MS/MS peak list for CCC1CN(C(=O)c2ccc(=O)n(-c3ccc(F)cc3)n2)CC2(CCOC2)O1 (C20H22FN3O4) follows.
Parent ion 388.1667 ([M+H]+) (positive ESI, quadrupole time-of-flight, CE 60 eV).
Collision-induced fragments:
71.0501, 6% C4H7O+; 74.0160, 6%; 75.0242, 9%; 83.0300, 5%;
83.0501, 21% C5H7O+; 84.0812, 2% C5H10N+; 95.0302, 100% C6H4F+; 101.0607, 6% C5H9O2+;
107.0308, 2%; 110.0409, 3%; 123.0361, 23%; 133.0453, 96%;
161.0516, 4% C9H6FN2+; 189.0466, 5% C10H6FN2O+; 191.0622, 2% C10H8FN2O+; 217.0408, 3% C11H6FN2O2+
CCS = 191.9
